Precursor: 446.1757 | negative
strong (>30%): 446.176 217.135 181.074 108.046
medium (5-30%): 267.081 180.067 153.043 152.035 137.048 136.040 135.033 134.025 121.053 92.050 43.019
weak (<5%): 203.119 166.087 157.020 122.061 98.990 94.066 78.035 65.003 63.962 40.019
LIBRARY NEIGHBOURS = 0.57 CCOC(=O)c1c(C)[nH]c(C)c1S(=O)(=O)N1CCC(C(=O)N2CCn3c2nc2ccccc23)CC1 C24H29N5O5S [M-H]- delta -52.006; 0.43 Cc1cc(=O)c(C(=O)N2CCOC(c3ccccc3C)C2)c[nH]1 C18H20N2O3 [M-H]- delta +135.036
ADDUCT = [M-H]-
FORMULA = C22H29N3O5S
SMILES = C1CC(C(=O)NCc2ccccc2)CCN1S(=O)(=O)c1c(C)[nH]c(C)c1C(=O)OCC
NAME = ETHYL 4-{[4-(BENZYLCARBAMOYL)PIPERIDIN-1-YL]SULFONYL}-2,5-DIMETHYL-1H-PYRROLE-3-CARBOXYLATE
INSTRUMENT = Orbitrap ID-X, MSn scans merged into one pseudo-MS2
COLLISION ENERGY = NCE 20/40/60 merged
